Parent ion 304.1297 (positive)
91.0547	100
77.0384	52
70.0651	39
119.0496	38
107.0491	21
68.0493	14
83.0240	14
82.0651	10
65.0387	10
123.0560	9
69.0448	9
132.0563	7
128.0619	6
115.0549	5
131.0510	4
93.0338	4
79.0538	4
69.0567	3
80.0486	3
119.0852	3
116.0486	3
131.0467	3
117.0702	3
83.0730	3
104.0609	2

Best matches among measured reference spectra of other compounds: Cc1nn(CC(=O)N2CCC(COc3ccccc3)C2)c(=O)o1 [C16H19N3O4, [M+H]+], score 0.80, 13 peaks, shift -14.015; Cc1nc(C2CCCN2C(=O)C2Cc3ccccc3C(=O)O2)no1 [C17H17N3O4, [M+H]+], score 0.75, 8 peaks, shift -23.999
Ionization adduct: [M+H]+
Formula: C15H17N3O4
Annotate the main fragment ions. 119.0496 C8H7O+, 107.0491 C7H7O+, 91.0547 C7H7+, 83.0240 C3H3N2O+, 82.0651 C5H8N+, 77.0384 C6H5+, 70.0651 C4H8N+, 68.0493 C4H6N+
Notable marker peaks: 77.0384 = phenyl; 70.0651 = pyrrolinium (proline/pyrrolidine immonium)
Which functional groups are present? amide; benzene ring; pyrrolidine
Enter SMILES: Cc1nn(CC(=O)N2CCC(Oc3ccccc3)C2)c(=O)o1
What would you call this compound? 5-methyl-3-{2-oxo-2-[(3S)-3-phenoxypyrrolidin-1-yl]ethyl}-2,3-dihydro-1,3,4-oxadiazol-2-one
Instrument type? Bruker timsTOF Pro 2
Which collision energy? 60 eV
CCS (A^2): 170.6
